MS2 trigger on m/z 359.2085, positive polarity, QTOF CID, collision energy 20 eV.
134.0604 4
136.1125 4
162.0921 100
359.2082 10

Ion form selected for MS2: [M+H]+
Top-ranked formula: C19H26N4O3
Functional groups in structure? amide; pyrazole
What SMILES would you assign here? C1CC(c2c(C(=O)NC3COCC3Oc3cnn(CC)c3)ccn2C)C1
